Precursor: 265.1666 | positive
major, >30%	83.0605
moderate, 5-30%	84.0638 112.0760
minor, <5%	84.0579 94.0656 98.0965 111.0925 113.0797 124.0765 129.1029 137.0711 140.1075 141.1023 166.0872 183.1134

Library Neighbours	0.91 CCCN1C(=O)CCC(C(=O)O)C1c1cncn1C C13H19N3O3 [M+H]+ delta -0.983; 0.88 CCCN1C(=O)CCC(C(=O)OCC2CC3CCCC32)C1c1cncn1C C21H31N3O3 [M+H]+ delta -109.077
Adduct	[M+H]+
Neutral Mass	264.1586
Candidate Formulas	C13H20N4O2 (+2.6 ppm), C12H25ClN2O2 (-4.3 ppm), C13H28OS2 (+4.4 ppm), C12H24O6 (+7.7 ppm); 7 CHNOPSFCl formulas within 10 ppm
Formula	C13H20N4O2
Precursor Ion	C13H21N4O2+
Groups	amide; lactam; imidazole
Smiles	CCCN1C(=O)CCC(C(N)=O)C1c1cncn1C
Instrument	Bruker timsTOF Pro 2
Collision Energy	40 eV
Ccs	161.6
